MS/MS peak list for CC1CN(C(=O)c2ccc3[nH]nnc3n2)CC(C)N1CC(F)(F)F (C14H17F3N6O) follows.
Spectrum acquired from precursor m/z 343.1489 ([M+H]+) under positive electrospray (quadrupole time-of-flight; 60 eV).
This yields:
- STRONG: 91.029 92.031 119.024 119.036
- MEDIUM: 110.021 112.037 120.063 124.038 140.069
- WEAK: 118.041 126.052 160.052
Collision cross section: 170.1
